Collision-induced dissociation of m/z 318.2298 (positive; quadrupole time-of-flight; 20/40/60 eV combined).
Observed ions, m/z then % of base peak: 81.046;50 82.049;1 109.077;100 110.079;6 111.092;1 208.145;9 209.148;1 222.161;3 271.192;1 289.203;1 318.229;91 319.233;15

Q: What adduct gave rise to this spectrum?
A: [M+H]+
Q: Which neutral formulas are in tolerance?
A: C17H27N5O (+3.0 ppm), C12H27F4N5 (+7.1 ppm), C16H31NO5 (+7.3 ppm), C14H31N5OS (-7.6 ppm); 8 CHNOPSFCl formulas within 10 ppm
Q: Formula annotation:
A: C17H27N5O
Q: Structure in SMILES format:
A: C(O)C1CN(Cc2ccnn2CC)CC1c1cnn(C(C)C)c1
Q: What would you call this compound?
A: [(3S,4R)-1-[(1-ethyl-1H-pyrazol-5-yl)methyl]-4-[1-(propan-2-yl)-1H-pyrazol-4-yl]pyrrolidin-3-yl]methanol
